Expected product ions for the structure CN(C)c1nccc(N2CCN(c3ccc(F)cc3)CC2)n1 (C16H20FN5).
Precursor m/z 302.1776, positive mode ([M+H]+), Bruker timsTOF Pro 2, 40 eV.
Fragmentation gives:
strong (>30%): 165.114 138.072
medium (5-30%): 302.179 191.130 163.099 151.098 138.103 136.056 122.072 95.061
weak (<5%): 164.091 150.090 149.084 137.095 122.041 97.077
